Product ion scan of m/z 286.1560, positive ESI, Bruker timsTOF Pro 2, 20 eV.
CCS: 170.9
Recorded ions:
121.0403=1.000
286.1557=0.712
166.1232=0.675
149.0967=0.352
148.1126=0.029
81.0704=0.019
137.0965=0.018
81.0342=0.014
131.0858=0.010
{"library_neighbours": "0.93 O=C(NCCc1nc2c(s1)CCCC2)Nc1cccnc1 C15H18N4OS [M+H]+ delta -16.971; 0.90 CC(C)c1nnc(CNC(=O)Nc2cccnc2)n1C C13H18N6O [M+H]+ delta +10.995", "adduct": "[M+H]+", "formula": "C16H19N3O2", "groups": "urea; pyridine; piperidine; furan", "smiles": "CC1CCN(C(=O)Nc2cccnc2)C(c2ccco2)C1"}
